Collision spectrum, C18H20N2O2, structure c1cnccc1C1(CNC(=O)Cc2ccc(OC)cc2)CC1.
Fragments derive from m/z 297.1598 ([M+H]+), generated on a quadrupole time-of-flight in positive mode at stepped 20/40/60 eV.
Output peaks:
mass = 77.0389 | abundance = 5; mass = 91.0548 | abundance = 4; mass = 93.0576 | abundance = 3; mass = 103.0548 | abundance = 3; mass = 104.0502 | abundance = 28; mass = 105.0706 | abundance = 2; mass = 115.0548 | abundance = 3; mass = 117.0580 | abundance = 22; mass = 120.0813 | abundance = 9; mass = 121.0655 | abundance = 36; mass = 130.0658 | abundance = 12; mass = 132.0816 | abundance = 85; mass = 149.1081 | abundance = 6; mass = 297.1602 | abundance = 100
